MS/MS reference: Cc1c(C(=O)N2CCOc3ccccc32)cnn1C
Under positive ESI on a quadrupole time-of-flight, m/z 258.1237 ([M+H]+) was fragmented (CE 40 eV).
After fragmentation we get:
above 30% of base peak at m/z 134.0608,123.0561,106.0661,82.0295.
5-30% at m/z 120.0453,107.0496,96.0688,93.0341,79.0549,77.0394.
below 5% at m/z 95.0616.
Collision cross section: 157.1
